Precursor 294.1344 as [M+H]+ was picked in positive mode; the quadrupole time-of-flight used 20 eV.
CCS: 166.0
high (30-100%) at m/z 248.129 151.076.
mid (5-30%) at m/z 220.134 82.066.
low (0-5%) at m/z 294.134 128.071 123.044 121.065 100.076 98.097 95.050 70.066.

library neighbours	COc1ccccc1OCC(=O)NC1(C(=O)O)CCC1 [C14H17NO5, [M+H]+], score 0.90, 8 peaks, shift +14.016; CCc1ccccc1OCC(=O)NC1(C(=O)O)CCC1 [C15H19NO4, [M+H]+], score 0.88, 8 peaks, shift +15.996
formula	C15H19NO5
neutral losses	CH2O2 (formic acid (or H2O + CO)) to 248.129
smiles	O=C(COc1ccccc1OCC)NC1(C(=O)O)CCC1
name	1-[2-(2-ethoxyphenoxy)acetamido]cyclobutane-1-carboxylic acid
